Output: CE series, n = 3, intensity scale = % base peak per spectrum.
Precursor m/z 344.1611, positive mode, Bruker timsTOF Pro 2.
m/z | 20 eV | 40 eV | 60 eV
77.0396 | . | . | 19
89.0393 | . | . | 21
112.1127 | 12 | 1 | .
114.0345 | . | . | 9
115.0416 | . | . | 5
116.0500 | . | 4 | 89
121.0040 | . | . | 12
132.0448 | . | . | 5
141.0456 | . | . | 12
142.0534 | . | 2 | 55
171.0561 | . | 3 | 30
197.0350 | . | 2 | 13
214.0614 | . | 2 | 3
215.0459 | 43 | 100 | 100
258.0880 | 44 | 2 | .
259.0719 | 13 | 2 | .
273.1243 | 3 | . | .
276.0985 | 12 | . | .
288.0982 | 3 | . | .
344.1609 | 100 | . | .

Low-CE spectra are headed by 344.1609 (C18H22N3O4+); high-CE spectra are headed by 215.0459 (C11H7N2O3+).
Which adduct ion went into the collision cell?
[M+H]+
Formula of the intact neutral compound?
C18H21N3O4
Structure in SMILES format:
CCCC1CN(C(=O)c2cc(C(=O)O)n(-c3ccccc3)n2)CCO1
